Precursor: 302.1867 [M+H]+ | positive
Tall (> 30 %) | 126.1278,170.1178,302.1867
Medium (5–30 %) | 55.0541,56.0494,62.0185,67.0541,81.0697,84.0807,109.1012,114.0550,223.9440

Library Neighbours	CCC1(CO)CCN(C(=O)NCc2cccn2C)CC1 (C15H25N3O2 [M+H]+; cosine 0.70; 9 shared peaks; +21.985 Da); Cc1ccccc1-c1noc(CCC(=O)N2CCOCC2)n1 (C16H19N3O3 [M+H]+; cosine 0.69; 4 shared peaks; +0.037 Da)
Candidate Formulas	C8H25FN7O2P (+0.9 ppm), C17H23N3O2 (+1.3 ppm), C15H28NO3P (-4.2 ppm), C16H28ClNO2 (-4.8 ppm); 10 CHNOPSFCl formulas within 5 ppm
Formula	C17H23N3O2
Fragments	126.1278 C8H16N+, 67.0541 C5H7+, 55.0541 C4H7+
Diagnostic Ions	84.0807 = tetrahydropyridinium (piperidine type)
Smiles	CCC1(CO)CCN(c2nc(-c3ccc(C)cc3)no2)CC1
Name	{4-ethyl-1-[3-(4-methylphenyl)-1,2,4-oxadiazol-5-yl]piperidin-4-yl}methanol
Instrument	Orbitrap ID-X, MSn scans merged into one pseudo-MS2
Collision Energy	NCE 15/20/40/60 merged
